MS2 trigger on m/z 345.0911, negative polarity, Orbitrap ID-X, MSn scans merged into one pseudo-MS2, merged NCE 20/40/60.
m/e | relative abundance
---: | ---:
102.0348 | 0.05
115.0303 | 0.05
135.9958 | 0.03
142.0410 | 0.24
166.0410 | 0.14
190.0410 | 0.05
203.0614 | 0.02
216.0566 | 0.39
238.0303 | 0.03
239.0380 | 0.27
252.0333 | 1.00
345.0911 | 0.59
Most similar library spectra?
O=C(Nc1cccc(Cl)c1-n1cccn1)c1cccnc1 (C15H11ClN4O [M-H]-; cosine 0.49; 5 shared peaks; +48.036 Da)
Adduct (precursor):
[M-H]-
Monoisotopic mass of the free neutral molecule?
346.0985
Formulas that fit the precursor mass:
C20H15ClN4 (-0.4 ppm), C12H19ClN6O2S (+1.5 ppm), C14H16F2N2O6 (+2.1 ppm), C13H21ClF2O6 (-3.2 ppm); 48 CHNOPSFCl formulas within 5 ppm
Which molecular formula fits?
C20H15ClN4
Precursor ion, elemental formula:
C20H14ClN4-
Anyone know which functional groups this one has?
benzene ring, pyridine, pyrimidine, aryl chloride
What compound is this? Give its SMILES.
c12ccccc1nc(-c1ccc(Cl)cc1)nc2NCc1cccnc1
